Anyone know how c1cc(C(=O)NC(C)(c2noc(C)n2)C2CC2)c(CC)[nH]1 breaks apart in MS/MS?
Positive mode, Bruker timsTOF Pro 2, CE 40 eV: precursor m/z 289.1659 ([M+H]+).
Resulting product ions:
ions = {79.042: (27, "C5H5N+"), 92.050: (59, "C6H6N+"), 94.066: (120, "C6H8N+"), 96.082: (79, "C6H10N+"), 107.037: 53, 109.077: (45, "C6H9N2+"), 122.061: (999, "C7H8NO+"), 151.086: (32, "C8H11N2O+")}
Ion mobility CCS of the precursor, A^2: 167.8
